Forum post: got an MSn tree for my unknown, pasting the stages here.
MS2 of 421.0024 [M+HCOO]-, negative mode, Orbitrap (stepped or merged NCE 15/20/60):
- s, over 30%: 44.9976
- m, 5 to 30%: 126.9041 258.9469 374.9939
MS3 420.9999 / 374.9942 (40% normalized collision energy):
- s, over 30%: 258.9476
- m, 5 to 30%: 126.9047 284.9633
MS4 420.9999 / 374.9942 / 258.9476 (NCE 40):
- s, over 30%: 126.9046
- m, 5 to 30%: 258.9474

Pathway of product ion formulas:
C12H14IN4O5-, minus CH2O2 gives C11H12IN4O3-, minus C5H8O3 gives C6H4IN4-
1. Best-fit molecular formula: C11H13IN4O3
2. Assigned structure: Nc1ncnc2c1c(I)cn2C1CC(O)C(CO)O1
